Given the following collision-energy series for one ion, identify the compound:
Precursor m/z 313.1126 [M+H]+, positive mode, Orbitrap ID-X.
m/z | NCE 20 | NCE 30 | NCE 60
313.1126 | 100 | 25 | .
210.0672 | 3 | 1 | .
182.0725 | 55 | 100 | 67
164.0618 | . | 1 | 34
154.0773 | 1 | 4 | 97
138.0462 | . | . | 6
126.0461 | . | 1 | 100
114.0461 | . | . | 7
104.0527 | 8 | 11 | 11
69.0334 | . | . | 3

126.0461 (C5H5FN3+) becomes the base peak at high energy, while 313.1126 (C13H18FN4O2S+) holds that role at low energy.
1. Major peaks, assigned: 182.0725 C8H9FN3O+, 164.0618 C8H7FN3+, 154.0773 C7H9FN3+, 126.0461 C5H5FN3+, 104.0527 C4H10NS+
2. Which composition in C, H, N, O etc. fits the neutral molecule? C13H17FN4O2S
3. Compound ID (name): 4-(5-fluoropyrimidin-2-yl)-2-(thiomorpholine-4-carbonyl)morpholine
4. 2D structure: S1CCN(C(=O)C2CN(c3ncc(F)cn3)CCO2)CC1
